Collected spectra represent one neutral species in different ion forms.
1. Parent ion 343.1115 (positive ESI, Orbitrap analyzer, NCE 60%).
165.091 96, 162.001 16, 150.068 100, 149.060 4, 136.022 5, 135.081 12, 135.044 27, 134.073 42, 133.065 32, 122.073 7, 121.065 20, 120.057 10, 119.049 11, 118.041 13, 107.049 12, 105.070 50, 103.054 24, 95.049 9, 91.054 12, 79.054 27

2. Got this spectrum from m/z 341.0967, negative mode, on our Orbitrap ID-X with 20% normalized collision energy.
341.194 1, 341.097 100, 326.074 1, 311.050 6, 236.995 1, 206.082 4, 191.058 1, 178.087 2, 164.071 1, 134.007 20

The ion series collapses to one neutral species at 342.1042 from 343.1115 as [M+H]+; 342.1040 from 341.0967 as [M-H]-.
Formula: C18H18N2O3S
Fragments: from the [M+H]+ precursor, 165.091 C10H13O2+, 150.068 C9H10O2+, 134.073 C9H10O+, 133.065 C9H9O+, 105.070 C8H9+
Smiles: COc1ccc(C(C)NC(=O)c2ccc3ncsc3c2)cc1OC
